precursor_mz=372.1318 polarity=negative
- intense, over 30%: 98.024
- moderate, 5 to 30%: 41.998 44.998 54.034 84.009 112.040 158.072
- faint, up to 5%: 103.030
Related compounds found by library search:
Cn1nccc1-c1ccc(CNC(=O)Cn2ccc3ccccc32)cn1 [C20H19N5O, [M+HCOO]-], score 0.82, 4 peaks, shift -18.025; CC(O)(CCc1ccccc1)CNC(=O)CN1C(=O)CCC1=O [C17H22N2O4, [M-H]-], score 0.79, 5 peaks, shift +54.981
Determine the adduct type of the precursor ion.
[M+HCOO]-
What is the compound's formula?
C16H17N5O3
Any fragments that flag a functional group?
41.998 = cyanate
Assigned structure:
Cn1nc(-c2cccnc2)cc1CNC(=O)CN1C(=O)CCC1=O
Which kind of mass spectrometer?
Orbitrap ID-X
CE:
NCE 60
